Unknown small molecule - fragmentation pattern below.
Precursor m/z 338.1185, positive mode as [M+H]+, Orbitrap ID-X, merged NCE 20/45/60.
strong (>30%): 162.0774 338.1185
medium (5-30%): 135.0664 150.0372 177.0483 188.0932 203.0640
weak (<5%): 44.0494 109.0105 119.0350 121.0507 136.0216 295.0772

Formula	C16H15N7S
Smiles	c1ccc2sc(N3CCN(c4ncnc5nc[nH]c45)CC3)nc2c1
